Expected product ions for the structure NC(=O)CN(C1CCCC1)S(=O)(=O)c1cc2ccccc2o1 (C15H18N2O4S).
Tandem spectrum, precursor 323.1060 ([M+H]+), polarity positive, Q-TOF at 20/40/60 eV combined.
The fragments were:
# Product m/z, I(rel) (%), ion
77.0412, 10.0, 
89.0387, 26.7, C7H5+
91.0553, 14.7, C7H7+
105.0331, 23.7, C7H5O+
109.0080, 42.4, 
117.0351, 27.0, C8H5O+
118.0657, 9.8, 
125.0057, 14.0, 
133.0289, 100.0, 
137.0051, 15.9, C7H5OS+
146.0615, 96.1, 
174.0546, 13.3, 
180.9980, 83.1, 
191.0764, 11.3, 
191.0820, 77.4, 
210.0233, 94.0, C9H8NO3S+
